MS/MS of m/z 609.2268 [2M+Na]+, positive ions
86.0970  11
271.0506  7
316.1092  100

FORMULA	C14H19N3O2S
FRAGMENTS	316.1092 C14H19N3NaO2S+, 86.0970 C5H12N+
SMILES	COc1ccc2nc(NC(=O)C(C)(C)N(C)C)sc2c1
NAME	2-(dimethylamino)-N-(6-methoxy-1,3-benzothiazol-2-yl)-2-methylpropanamide
INSTRUMENT	Bruker timsTOF Pro 2
COLLISION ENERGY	stepped 20/40/60 eV
CCS	250.5
